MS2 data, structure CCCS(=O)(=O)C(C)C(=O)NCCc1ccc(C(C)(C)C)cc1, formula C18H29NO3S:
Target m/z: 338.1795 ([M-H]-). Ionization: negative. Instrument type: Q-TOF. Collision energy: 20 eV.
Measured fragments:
# mz,Int.
93.0023,667
135.0486,999
338.1795,362
